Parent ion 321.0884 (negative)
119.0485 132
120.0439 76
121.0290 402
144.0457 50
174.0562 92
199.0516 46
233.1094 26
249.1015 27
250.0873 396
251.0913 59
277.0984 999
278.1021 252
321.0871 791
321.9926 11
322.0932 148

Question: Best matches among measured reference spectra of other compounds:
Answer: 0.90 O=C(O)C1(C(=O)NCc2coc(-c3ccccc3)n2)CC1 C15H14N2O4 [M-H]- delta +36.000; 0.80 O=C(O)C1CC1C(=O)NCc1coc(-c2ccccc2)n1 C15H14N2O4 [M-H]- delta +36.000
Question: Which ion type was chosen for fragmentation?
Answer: [M-H]-
Question: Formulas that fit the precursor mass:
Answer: C18H14N2O4 (+1.0 ppm), C16H16F2N2OS (+1.7 ppm), C19H15FN2S (+5.2 ppm), C10H19ClN6O2S (-6.8 ppm), C14H10N8O2 (+9.3 ppm); 72 CHNOPSFCl formulas within 10 ppm
Question: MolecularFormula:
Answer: C18H14N2O4
Question: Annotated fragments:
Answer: 277.0984 C17H13N2O2-; 199.0516 C11H7N2O2-; 144.0457 C9H6NO-; 121.0290 C7H5O2-; 120.0439 C7H6NO-; 119.0485 C8H7O-
Question: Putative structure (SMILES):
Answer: O=C(O)c1cccc(C(=O)NCc2coc(-c3ccccc3)n2)c1
Question: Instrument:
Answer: Bruker timsTOF Pro 2
Question: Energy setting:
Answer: 20 eV
Question: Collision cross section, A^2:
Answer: 203.4
